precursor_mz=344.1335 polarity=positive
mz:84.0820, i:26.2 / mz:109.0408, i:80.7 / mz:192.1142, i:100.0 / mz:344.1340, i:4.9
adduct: [M+H]+
neutral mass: 343.1256
formula: C14H16F3N5O2
fragments: 84.0820 C5H10N+
diagnostic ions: 84.0820 = tetrahydropyridinium (piperidine type)
groups: amide; piperidine; pyrazole; trifluoromethyl
smiles: Cc1cc(C(=O)N2CCCCC2c2nnc(CC(F)(F)F)o2)[nH]n1
instrument: Bruker timsTOF Pro 2
collision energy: 20/40/60 eV combined
ccs: 176.0
